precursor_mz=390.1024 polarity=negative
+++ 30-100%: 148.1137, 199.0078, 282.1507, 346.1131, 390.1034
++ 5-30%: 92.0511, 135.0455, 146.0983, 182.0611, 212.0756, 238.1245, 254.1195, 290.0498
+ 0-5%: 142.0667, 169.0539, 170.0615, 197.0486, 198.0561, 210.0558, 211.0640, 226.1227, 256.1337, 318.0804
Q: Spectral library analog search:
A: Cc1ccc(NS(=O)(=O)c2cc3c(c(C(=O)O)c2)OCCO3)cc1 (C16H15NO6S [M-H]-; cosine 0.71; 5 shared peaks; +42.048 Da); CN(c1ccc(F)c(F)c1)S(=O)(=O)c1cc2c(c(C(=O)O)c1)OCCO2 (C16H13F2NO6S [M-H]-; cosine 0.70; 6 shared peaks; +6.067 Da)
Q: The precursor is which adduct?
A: [M-H]-
Q: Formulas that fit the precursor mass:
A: C19H21NO6S (+1.8 ppm), C14H22ClF4N3OS (-2.9 ppm), C13H26FNO7S2 (-9.7 ppm); 137 CHNOPSFCl formulas within 10 ppm
Q: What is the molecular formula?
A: C19H21NO6S
Q: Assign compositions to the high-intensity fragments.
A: 346.1131 C18H20NO4S-; 212.0756 C10H14NO2S-; 199.0078 C8H7O4S-; 148.1137 C10H14N-; 146.0983 C10H12N-
Q: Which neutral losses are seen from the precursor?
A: CO2 (carbon dioxide) to 346.1131
Q: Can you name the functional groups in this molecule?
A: carboxylic acid; aniline nitrogen; sulfonamide; benzene ring
Q: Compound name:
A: 2-(N-butyl-2,3-dihydro-1,4-benzodioxine-6-sulfonamido)benzoic acid
Q: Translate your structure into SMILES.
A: CCCCN(c1ccccc1C(=O)O)S(=O)(=O)c1ccc2c(c1)OCCO2
Q: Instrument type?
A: Bruker timsTOF Pro 2
Q: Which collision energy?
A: 20/40/60 eV combined
Q: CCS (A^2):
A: 184.8
